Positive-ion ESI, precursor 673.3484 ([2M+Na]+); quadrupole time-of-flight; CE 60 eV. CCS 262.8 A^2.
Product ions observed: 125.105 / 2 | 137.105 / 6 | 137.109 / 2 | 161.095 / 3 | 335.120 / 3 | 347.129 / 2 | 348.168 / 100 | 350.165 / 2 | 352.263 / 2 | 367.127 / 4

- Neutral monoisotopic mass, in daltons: 325.1790
- State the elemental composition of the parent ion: C38H46N6NaO4+
- What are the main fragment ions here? 348.168 C19H23N3NaO2+
- Which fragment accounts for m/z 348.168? C19H23N3NaO2+
- Write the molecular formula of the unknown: C19H23N3O2
- Rings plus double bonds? 10
- Present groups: amide, benzene ring, pyrazole
- Annotated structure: C1CCc2ccc(C(=O)NC3CCCOC3c3cnn(C)c3)cc21
- Give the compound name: N-[(2R,3S)-2-(1-methyl-1H-pyrazol-4-yl)oxan-3-yl]-2,3-dihydro-1H-indene-5-carboxamide
